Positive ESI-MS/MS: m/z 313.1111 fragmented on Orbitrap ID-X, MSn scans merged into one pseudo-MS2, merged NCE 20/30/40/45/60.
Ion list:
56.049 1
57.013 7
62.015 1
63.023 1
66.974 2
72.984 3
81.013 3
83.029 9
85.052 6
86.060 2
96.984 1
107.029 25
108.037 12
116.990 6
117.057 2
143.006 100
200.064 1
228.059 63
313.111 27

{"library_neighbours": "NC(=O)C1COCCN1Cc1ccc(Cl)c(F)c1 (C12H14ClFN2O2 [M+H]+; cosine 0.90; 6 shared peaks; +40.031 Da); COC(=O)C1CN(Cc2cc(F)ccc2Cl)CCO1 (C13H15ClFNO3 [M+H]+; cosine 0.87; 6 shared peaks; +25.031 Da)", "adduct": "[M+H]+", "neutral_mass": "312.1041", "candidate_formulas": "C15H18ClFN2O2 (-0.8 ppm), C15H20O5S (+2.2 ppm), C13H22F2O2S2 (+2.9 ppm); 24 CHNOPSFCl formulas within 5 ppm", "formula": "C15H18ClFN2O2", "smiles": "O=C(NC1CC1)C1CN(Cc2c(F)cccc2Cl)CCO1"}
